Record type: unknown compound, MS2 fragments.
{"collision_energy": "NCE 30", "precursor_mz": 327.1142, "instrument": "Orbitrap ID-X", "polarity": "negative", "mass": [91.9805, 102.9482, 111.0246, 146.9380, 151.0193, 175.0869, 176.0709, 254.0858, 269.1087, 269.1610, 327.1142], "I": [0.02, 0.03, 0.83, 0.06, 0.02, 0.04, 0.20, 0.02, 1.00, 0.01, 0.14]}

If [M-H]- is correct, the neutral compound is 327.1142 + 1.0073 = 328.1215 Da.
formula_candidates=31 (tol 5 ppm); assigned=C18H17FN2O3; error=-2.6 ppm; rdbe=11
Going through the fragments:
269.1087 C16H14FN2O-, loss of C2H2O2
176.0709 C10H10NO2-, loss of C8H6FNO
175.0869 C10H11N2O-, loss of C8H5FO2
The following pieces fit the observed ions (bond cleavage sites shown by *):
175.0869 *Nc1ccc2c(c1)CCC(=O)N2C
Which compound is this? 2-(4-fluorophenoxy)-N-(1-methyl-2-oxo-1,2,3,4-tetrahydroquinolin-6-yl)acetamide, C18H17FN2O3, SMILES CN1C(=O)CCc2cc(NC(=O)COc3ccc(F)cc3)ccc21.
